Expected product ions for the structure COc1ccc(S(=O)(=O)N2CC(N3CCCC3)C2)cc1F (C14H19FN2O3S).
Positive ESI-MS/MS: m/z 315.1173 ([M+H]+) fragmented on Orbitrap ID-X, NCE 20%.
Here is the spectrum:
| m/z | rel. int. | ion |
|---|---|---|
| 315.117 | 999 | C14H20FN2O3S+ |
| 110.096 | 189 | C7H12N+ |
| 98.096 | 114 | C6H12N+ |
| 189.001 | 75 | C7H6FO3S+ |
| 84.080 | 60 | C5H10N+ |
